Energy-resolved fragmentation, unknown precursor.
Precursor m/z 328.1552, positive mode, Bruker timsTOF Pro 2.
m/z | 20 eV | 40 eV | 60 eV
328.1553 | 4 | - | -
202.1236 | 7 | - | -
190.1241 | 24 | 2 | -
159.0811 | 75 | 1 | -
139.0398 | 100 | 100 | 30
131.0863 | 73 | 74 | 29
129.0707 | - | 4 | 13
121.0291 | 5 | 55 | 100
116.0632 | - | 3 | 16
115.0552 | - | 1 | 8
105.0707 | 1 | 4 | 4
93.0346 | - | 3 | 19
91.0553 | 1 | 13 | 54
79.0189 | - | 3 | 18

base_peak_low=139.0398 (C7H7O3+); base_peak_high=121.0291 (C7H5O2+)
Question: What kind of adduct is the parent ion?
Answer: [M+H]+
Question: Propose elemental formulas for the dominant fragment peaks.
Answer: 190.1241 C12H16NO+, 159.0811 C11H11O+, 139.0398 C7H7O3+, 131.0863 C10H11+, 129.0707 C10H9+, 121.0291 C7H5O2+, 116.0632 C9H8+, 93.0346 C6H5O+
Question: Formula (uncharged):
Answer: C19H21NO4
Question: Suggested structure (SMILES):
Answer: Cc1ccccc1C1(C(=O)N(C)Cc2cc(C(=O)O)c(C)o2)CC1
